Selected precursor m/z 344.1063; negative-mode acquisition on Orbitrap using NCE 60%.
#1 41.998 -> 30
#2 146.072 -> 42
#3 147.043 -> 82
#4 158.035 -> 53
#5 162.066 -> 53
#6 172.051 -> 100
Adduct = [M-H]-
Candidate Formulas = C17H19N3O3S (-3.3 ppm), C15H13F2N7O (-4.0 ppm), C9H21ClFN7O2S (-4.1 ppm); 36 CHNOPSFCl formulas within 5 ppm
Formula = C17H19N3O3S
Fragments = 146.072 C8H8N3-, 41.998 CNO-
Diagnostic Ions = 41.998 = cyanate
Groups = amide; aniline nitrogen; sulfonamide; benzene ring
Smiles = CC(C(=O)Nc1ccc2c(c1)N(C)S(=O)(=O)N2C)c1ccccc1
